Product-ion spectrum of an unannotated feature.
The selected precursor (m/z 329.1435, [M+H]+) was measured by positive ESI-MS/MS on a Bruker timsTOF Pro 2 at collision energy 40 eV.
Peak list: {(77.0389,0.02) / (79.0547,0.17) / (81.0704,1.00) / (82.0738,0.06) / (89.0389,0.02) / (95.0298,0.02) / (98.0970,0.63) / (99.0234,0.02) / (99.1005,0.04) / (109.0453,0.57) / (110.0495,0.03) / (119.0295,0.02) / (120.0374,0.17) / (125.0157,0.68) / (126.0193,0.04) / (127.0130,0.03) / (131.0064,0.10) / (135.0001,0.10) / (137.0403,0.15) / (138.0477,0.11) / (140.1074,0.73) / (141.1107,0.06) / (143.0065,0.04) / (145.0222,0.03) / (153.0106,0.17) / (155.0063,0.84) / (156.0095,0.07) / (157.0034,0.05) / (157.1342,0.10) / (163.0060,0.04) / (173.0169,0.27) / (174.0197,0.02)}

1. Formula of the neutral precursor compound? C16H22ClFN2O2
2. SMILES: Clc1ccc(C(CO)NC2CCC(NC(C)=O)CC2)cc1F
